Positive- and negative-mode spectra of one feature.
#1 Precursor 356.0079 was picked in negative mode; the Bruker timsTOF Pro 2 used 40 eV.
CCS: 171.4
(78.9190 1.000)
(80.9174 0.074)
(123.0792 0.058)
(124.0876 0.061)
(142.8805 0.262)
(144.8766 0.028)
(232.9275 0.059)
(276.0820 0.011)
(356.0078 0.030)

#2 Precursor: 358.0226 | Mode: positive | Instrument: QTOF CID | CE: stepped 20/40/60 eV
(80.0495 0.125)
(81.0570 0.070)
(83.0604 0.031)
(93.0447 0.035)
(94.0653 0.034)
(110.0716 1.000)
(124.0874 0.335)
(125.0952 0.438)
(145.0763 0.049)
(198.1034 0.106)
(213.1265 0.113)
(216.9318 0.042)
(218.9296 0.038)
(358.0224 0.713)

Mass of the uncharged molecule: 357.0152 from 356.0079 as [M-H]-, 357.0153 from 358.0226 as [M+H]+.
FORMULA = C13H16BrN3O2S
FRAGMENTS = from the [M-H]- precursor, 232.9275 C7H6BrO2S-, 124.0876 C6H10N3-, 78.9190 Br-
SMILES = Cc1cccc(S(=O)(=O)Nc2cc(C(C)C)n[nH]2)c1Br
NAME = 2-bromo-3-methyl-N-[3-(propan-2-yl)-1H-pyrazol-5-yl]benzene-1-sulfonamide
